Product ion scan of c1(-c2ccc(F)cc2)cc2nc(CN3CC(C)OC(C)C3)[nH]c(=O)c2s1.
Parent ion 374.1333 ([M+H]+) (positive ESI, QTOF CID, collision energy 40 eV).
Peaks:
70.066 : 0.05 "C4H8N+"
110.097 : 0.08 "C7H12N+"
128.108 : 1.00 "C7H14NO+"
229.023 : 0.04 "C12H6FN2S+"
232.023 : 0.05
247.034 : 0.08 "C12H8FN2OS+"
259.034 : 0.08 "C13H8FN2OS+"
316.092 : 0.03 "C16H15FN3OS+"
